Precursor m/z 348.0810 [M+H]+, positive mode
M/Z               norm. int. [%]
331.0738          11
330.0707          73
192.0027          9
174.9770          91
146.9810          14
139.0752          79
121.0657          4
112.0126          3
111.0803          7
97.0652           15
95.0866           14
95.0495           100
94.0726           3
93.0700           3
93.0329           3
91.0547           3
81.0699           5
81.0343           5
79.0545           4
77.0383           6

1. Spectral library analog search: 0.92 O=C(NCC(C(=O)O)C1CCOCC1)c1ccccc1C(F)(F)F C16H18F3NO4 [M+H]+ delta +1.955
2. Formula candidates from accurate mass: C9H22N3O5PS2 (-0.4 ppm), C15H16ClF2NO4 (+0.4 ppm), C10H22ClN3O4S2 (-0.9 ppm), C14H14ClN7S (+5.0 ppm), C10H12F2N7O3P (+8.6 ppm); 103 CHNOPSFCl formulas within 10 ppm
3. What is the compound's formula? C15H16ClF2NO4
4. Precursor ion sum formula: C15H17ClF2NO4+
5. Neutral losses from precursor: H2O (water) to 330.0707
6. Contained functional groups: carboxylic acid; amide; benzene ring; aryl fluoride; aryl chloride
7. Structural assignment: N(CC(C(=O)O)C1CCOCC1)C(=O)c1cc(F)c(F)cc1Cl
8. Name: 3-[(2-chloro-4,5-difluorophenyl)formamido]-2-(oxan-4-yl)propanoic acid
9. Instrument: Bruker timsTOF Pro 2
10. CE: stepped 20/40/60 eV
11. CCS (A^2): 249.0
